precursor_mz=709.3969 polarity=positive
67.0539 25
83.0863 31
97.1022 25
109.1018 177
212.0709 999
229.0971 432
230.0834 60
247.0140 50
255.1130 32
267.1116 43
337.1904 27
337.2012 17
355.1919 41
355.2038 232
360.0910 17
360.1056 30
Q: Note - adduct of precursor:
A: [2M+H]+
Q: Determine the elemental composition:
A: C21H26N2O3
Q: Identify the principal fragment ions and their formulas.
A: 267.1116 C16H15N2O2+; 255.1130 C15H15N2O2+; 230.0834 C13H12NO3+; 229.0971 C13H13N2O2+; 212.0709 C13H10NO2+; 109.1018 C8H13+; 83.0863 C6H11+
Q: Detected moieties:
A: amide; benzene ring; pyridine
Q: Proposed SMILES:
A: C1(C(C)C)CC(NC(=O)c2cccc(OCc3cccnc3)c2)CCO1
Q: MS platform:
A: Bruker timsTOF Pro 2
Q: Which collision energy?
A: 60 eV
Q: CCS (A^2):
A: 268.1
